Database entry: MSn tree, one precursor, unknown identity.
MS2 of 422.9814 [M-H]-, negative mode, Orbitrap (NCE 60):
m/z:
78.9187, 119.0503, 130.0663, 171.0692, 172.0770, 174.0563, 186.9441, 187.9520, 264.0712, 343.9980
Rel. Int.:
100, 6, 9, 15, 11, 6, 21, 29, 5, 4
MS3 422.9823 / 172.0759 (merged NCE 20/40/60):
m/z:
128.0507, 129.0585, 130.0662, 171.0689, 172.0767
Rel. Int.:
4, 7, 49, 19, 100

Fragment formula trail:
C17H13BrFN2O3S-, minus C6H3BrFNO2S gives C11H10NO-
formula: C17H14BrFN2O3S
smiles: Cc1noc(C)c1-c1ccc(S(=O)(=O)Nc2ccc(Br)cc2F)cc1
name: N-(4-BROMO-2-FLUOROPHENYL)-4-(3,5-DIMETHYL-1,2-OXAZOL-4-YL)BENZENE-1-SULFONAMIDE
